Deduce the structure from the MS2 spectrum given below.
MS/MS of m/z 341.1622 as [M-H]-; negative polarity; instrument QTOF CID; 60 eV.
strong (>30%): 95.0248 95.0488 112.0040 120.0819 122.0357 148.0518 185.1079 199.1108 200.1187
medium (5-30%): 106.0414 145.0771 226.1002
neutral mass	342.1692
precursor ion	C18H21N4O3-
fragments	148.0518 C7H6N3O-, 112.0040 C4H2NO3-, 95.0248 C4H3N2O-
formula	C18H22N4O3
rdbe	10
groups	carboxylic acid, amide, secondary amine, benzene ring, pyrrolidine, pyrazole
smiles	N1C(C(=O)O)CCC1C(=O)Nc1cc(C)n(-c2cc(C)cc(C)c2)n1
